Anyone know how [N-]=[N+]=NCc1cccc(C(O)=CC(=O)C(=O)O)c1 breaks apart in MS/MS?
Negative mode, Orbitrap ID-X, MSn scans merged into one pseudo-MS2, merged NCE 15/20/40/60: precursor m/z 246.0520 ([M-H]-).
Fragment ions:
41.0031 122 C2HO-
42.0095 897 N3-
103.0427 30
104.0505 69
119.0502 25 C8H7O-
174.0672 999 C9H8N3O-
